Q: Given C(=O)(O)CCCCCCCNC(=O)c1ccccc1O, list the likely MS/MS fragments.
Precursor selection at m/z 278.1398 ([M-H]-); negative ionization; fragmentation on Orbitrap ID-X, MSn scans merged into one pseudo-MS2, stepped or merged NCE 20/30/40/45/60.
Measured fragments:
small (below 5%): 90.0348; 137.0242; 140.1079; 154.0871; 234.1492; 41.9983 | medium (5-30%): 158.1185 | large (above 30% of base peak): 278.1387; 260.1281; 93.0344; 118.0297
